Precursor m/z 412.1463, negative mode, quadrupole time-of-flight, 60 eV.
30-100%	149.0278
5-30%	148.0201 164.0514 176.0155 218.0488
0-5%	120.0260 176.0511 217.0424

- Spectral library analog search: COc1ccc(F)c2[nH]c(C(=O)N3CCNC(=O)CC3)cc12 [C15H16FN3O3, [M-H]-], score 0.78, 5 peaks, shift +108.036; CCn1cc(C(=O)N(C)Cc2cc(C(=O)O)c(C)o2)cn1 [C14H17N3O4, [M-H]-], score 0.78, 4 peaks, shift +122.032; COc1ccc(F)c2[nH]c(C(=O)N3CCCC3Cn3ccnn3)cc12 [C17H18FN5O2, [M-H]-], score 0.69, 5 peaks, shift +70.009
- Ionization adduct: [M-H]-
- Formulas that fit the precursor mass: C11H24ClN9O6 (-0.6 ppm), C16H22F2N7O2P (-1.2 ppm), C27H24ClNO (-2.6 ppm), C22H21F2N3O3 (-3.7 ppm); 140 CHNOPSFCl formulas within 10 ppm
- Based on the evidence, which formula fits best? C22H21F2N3O3
- Label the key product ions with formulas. 217.0424 C11H6FN2O2-, 176.0155 C9H3FNO2-, 164.0514 C9H7FNO-, 149.0278 C8H4FNO-, 148.0201 C8H3FNO-, 120.0260 C7H3FN-
- 2D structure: COc1ccc(F)c2[nH]c(C(=O)N3CCCN(C(=O)c4cccc(F)c4)CC3)cc12
